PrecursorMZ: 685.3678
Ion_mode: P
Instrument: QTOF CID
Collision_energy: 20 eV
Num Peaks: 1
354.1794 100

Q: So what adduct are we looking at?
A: [2M+Na]+
Q: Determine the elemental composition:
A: C18H25N3O3
